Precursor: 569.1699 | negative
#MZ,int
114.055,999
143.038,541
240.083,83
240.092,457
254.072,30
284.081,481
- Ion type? [2M-H]-
- Give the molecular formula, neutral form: C12H16ClN3O3
- What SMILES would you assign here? Cc1nn(CC(=O)N2CCC(C(=O)O)C2)c(C)c1Cl
- Instrument: Bruker timsTOF Pro 2
- Which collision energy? 60 eV
- Collision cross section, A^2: 236.2
